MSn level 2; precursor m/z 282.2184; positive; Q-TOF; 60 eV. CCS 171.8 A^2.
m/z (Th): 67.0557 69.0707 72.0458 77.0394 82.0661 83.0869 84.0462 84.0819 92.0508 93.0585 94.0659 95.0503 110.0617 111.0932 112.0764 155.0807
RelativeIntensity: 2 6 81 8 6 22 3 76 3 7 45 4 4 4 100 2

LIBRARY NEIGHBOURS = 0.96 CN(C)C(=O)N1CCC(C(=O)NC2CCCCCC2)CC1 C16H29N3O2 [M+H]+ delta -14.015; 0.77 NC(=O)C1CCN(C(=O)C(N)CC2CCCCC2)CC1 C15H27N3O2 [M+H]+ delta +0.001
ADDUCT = [M+H]+
FORMULA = C15H27N3O2
SMILES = C1CCCCC1NC(=O)C1CCN(C(=O)N(C)C)CC1
